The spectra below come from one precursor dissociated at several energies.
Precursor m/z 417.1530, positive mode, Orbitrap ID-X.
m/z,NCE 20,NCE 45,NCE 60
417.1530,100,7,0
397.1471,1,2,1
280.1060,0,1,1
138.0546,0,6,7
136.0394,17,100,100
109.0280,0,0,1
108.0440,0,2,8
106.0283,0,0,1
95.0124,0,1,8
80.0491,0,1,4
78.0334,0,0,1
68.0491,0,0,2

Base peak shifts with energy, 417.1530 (C21H20F3N4O2+) first, then 136.0394 (C7H6NO2+) at the top of the ramp.
Q: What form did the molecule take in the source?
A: [M+H]+
Q: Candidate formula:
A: C21H19F3N4O2
Q: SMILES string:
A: COc1ccc(C(=O)N2CCCn3nc(-c4ccc(C(F)(F)F)cc4)cc3C2)cn1
Q: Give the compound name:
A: 2-METHOXY-5-{2-[4-(TRIFLUOROMETHYL)PHENYL]-4H,5H,6H,7H,8H-PYRAZOLO[1,5-A][1,4]DIAZEPINE-5-CARBONYL}PYRIDINE
